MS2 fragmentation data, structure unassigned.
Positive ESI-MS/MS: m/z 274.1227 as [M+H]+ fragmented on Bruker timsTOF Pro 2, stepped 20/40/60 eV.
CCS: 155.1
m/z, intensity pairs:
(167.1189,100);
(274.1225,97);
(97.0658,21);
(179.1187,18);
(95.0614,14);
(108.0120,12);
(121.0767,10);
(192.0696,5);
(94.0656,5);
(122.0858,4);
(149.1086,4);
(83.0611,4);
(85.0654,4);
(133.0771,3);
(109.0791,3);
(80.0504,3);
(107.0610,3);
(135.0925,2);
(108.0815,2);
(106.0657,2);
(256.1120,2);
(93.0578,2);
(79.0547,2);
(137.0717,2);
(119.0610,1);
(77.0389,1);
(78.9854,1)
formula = C11H19N3O3S
smiles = C1(c2ccnn2C)OCCCC1CNS(C)(=O)=O
